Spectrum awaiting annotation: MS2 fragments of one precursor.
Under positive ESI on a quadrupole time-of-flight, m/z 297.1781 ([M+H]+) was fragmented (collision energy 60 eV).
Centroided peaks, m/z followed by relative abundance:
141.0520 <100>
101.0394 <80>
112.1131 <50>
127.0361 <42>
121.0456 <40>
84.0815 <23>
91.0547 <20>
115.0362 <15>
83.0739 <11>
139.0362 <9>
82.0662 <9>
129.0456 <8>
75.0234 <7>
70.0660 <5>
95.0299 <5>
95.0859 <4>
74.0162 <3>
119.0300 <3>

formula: C16H22F2N2O
groups: amide, primary amine, benzene ring, piperidine, aryl fluoride
smiles: C1CCC(C(C)N)CN1C(=O)CCc1cccc(F)c1F
